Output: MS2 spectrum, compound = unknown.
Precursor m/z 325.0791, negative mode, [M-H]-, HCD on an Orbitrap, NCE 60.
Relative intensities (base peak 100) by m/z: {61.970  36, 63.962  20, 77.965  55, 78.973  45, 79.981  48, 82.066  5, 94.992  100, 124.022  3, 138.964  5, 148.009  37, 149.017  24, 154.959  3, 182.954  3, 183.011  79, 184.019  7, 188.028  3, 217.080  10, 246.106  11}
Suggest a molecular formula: C13H18N4O2S2. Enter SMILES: NS(=O)(=O)NCC1CCCN(c2nc3ccccc3s2)C1.
